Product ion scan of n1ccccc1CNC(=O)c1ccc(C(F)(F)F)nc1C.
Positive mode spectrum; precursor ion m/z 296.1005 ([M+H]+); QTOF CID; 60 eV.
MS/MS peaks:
63.023[2] <C5H3+>
65.039[8]
83.029[11]
90.034[3] <C6H4N+>
91.042[17] <C6H5N+>
92.050[26] <C6H6N+>
95.030[8]
96.025[3]
100.019[8]
110.041[70]
113.020[45]
120.025[26] <C7H3FN+>
133.026[36]
140.031[100]
148.031[8]
160.038[84] <C7H5F3N+>
